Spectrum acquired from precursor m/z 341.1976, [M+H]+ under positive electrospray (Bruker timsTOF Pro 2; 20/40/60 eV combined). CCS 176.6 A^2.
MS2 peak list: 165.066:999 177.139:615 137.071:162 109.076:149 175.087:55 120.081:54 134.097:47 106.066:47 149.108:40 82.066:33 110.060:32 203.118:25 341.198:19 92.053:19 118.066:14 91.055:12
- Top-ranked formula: C19H24N4O2
- Structural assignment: Cc1ccn(C)c(=O)c1NC(=O)N1CCCN(c2ccccc2)CC1
